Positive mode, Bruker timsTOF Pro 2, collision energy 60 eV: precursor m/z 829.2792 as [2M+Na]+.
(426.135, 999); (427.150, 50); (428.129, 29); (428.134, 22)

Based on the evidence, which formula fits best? C22H21N5OS
Compute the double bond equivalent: 15
